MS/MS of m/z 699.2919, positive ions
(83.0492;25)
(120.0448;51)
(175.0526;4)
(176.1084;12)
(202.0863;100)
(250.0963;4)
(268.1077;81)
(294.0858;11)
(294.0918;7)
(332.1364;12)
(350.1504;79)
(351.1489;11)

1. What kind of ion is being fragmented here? [2M+H]+
2. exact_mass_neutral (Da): 349.1426
3. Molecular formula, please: C20H19N3O3
4. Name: N-(2-methyl-1,3-benzoxazol-5-yl)-4-(2-methylcyclopropaneamido)benzamide
5. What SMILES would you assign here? Cc1nc2cc(NC(=O)c3ccc(NC(=O)C4CC4C)cc3)ccc2o1
6. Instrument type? Bruker timsTOF Pro 2
7. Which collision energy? 60 eV
8. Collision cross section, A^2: 269.2
